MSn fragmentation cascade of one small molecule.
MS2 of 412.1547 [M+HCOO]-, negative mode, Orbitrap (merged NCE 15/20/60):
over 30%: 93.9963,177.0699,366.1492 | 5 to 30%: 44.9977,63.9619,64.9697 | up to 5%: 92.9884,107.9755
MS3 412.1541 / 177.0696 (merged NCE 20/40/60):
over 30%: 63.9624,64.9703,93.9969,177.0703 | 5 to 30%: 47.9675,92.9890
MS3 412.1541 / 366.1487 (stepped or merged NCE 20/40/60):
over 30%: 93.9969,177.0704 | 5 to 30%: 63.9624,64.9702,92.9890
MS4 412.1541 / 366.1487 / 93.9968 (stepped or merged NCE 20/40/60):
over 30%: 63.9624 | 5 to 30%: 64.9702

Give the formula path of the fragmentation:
C18H26N3O6S-, minus C12H13NO4 gives C6H13N2O2S-
C18H26N3O6S-, minus CH2O2 gives C17H24N3O4S-, minus C16H20N2O2 gives CH4NO2S-
Formula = C17H25N3O4S
Smiles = CNS(=O)(=O)C1CCN(C(=O)NC2COc3c(C)cccc3C2)CC1
